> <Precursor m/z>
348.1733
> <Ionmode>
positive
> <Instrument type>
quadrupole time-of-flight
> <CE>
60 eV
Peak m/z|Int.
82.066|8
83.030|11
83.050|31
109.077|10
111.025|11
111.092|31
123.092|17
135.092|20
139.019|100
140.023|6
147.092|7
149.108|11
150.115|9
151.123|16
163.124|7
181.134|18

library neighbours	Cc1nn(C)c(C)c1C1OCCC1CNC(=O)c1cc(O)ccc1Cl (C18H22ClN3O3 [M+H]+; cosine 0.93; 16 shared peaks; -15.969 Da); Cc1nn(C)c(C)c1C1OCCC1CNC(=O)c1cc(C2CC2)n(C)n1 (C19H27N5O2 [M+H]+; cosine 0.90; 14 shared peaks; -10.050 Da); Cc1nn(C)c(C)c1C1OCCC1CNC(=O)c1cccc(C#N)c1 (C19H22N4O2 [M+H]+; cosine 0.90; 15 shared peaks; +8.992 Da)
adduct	[M+H]+
formula	C18H22FN3O3
fragments	181.134 C10H17N2O+; 139.019 C7H4FO2+; 135.092 C8H11N2+; 111.092 C6H11N2+; 83.050 C5H7O+
smiles	Cc1nn(C)c(C)c1C1OCCC1CNC(=O)c1ccc(F)cc1O
